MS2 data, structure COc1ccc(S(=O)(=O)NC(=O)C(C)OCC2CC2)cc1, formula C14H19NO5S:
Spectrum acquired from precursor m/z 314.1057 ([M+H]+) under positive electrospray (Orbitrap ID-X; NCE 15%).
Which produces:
High (over 30%) at m/z 171.0110 [C7H7O3S+].
Mid (5 to 30%) at m/z 55.0542 [C4H7+], 260.0588 [C10H14NO5S+].
Low (up to 5%) at m/z 72.0443 [C3H6NO+], 81.0698 [C6H9+], 98.0963 [C6H12N+], 123.0440 [C7H7O2+], 188.0376 [C7H10NO3S+], 189.0216 [C7H9O4S+].
